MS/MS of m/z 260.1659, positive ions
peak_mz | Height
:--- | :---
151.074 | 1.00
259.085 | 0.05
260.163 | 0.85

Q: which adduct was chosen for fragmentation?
[M+H-H2O]+
Possible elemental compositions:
C13H24FNO4 (+0.9 ppm), C16H23NO3 (+5.0 ppm), C14H25F2NS (+5.8 ppm), C11H21F2N5O (-8.0 ppm), C10H24N5O2P (+8.8 ppm); 9 CHNOPSFCl formulas within 10 ppm
Q: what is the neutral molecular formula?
C16H23NO3
Tentative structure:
COc1cc(CN2CCC(O)(C3CC3)C2)cc(OC)c1
Give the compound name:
3-cyclopropyl-1-[(3,5-dimethoxyphenyl)methyl]pyrrolidin-3-ol
Which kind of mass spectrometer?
Bruker timsTOF Pro 2
Energy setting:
20 eV
